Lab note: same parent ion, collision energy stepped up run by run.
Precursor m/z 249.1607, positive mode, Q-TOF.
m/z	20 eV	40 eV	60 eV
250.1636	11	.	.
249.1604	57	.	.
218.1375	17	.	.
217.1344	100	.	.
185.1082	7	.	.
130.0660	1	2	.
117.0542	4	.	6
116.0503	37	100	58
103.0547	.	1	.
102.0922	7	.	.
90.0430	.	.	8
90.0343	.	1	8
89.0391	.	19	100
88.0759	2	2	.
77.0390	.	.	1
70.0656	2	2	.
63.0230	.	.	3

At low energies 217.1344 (C13H17N2O+) dominates the spectrum; 89.0391 (C7H5+) does so at high energies.
Which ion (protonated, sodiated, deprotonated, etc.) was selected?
[M+H]+
Main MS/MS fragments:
217.1344 C13H17N2O+; 116.0503 C8H6N+; 89.0391 C7H5+
What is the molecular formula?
C14H20N2O2
Compound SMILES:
COCCN(CCOC)Cc1cccc(C#N)c1
